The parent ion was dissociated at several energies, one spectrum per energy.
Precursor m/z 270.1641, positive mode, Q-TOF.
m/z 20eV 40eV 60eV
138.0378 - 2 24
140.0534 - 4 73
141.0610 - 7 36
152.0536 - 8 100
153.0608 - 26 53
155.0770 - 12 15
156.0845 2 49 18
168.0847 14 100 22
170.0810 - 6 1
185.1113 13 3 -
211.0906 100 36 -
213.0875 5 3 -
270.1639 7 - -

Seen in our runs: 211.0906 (C10H15N2OS+) tops the low-energy scan, 152.0536 (C8H10NS+) tops the high-energy scan.
1. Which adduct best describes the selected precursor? [M+H]+
2. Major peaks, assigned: 211.0906 C10H15N2OS+; 185.1113 C9H17N2S+; 168.0847 C9H14NS+; 156.0845 C8H14NS+; 155.0770 C8H13NS+; 153.0608 C8H11NS+; 152.0536 C8H10NS+; 141.0610 C7H11NS+
3. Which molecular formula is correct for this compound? C13H23N3OS
4. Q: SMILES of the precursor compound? CC(C)NC(=O)NCCc1nc(C(C)(C)C)cs1
